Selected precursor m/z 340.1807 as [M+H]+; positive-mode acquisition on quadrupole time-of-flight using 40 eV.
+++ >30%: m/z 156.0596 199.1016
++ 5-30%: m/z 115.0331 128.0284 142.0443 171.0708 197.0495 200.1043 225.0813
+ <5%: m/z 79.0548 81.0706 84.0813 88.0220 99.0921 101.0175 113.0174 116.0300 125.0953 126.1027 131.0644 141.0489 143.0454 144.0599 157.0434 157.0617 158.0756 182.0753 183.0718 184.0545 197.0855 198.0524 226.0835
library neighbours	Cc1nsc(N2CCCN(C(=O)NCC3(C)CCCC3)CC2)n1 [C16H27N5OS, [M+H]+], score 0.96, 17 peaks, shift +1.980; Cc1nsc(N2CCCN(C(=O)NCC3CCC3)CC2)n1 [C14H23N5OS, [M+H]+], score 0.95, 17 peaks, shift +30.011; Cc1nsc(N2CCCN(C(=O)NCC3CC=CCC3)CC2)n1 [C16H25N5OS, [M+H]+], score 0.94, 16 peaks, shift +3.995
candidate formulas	C15H25N5O2S (+1.6 ppm), C10H20F3N9O (-2.6 ppm), C11H25N5O7 (-5.8 ppm), C10H23F2N9S (-9.1 ppm); 32 CHNOPSFCl formulas within 10 ppm
formula	C15H25N5O2S
smiles	C1(O)CCC(NC(=O)N2CCCN(c3nc(C)ns3)CC2)CC1
name	4-(3-methyl-1,2,4-thiadiazol-5-yl)-N-[(1r,4r)-4-hydroxycyclohexyl]-1,4-diazepane-1-carboxamide
